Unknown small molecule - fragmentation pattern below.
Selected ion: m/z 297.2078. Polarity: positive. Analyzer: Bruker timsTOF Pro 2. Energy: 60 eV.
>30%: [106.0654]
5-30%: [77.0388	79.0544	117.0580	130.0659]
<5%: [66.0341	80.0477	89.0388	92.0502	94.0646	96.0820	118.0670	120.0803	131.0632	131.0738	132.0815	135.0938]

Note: [M+H]+ assumed; M = 297.2078 - 1.0073 = 296.2005 Da.
Within 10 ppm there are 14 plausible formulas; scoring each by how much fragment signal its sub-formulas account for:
C18H24N4 +1.4 ppm, 92%
C15H25FN4O -2.4 ppm, 84%
C15H28N4S -9.9 ppm, 82%
Taking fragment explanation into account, C18H24N4 ranks highest (+1.4 ppm; RDBE 9).
Identify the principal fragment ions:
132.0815 C9H10N+, loss of C9H15N3
130.0659 C9H8N+, loss of C9H17N3
117.0580 C8H7N+, loss of C10H18N3
106.0654 C7H8N+, loss of C11H17N3
94.0646 C6H8N+, loss of C12H17N3
79.0544 C6H7+, loss of C12H18N4
77.0388 C6H5+, loss of C12H20N4
Suggested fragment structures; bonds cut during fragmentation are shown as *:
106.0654 *Cc1ccc(C)cn1
94.0646 *c1ccc(C)cn1
Answer: C18H24N4, Cc1ccc(CNCC2CCN(C)C2c2cccnc2)nc1
